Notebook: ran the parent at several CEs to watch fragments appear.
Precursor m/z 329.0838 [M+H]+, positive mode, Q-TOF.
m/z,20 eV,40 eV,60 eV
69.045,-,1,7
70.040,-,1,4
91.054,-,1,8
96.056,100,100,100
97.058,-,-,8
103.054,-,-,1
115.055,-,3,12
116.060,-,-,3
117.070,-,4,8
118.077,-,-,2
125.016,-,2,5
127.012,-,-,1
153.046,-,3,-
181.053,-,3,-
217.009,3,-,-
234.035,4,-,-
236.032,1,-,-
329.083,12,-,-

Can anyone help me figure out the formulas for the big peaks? 115.055 C9H7+; 96.056 C4H6N3+. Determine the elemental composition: C13H17ClN4O2S. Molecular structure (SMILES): CC(C)c1ccc(Cl)c(S(=O)(=O)NC(C)c2nc[nH]n2)c1.
